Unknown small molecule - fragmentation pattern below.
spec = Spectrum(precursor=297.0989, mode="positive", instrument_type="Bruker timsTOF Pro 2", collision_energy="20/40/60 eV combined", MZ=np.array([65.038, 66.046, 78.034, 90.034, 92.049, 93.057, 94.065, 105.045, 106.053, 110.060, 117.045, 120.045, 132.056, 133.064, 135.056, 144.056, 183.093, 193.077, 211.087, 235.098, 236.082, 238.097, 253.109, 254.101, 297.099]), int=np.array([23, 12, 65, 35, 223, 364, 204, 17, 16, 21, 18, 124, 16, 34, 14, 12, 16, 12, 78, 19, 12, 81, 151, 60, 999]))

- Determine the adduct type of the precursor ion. [M+H]+
- Identify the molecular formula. C15H12N4O3
- Connectivity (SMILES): Cc1ccc(C(=O)Nc2ccc(-c3noc(=O)[nH]3)cc2)cn1
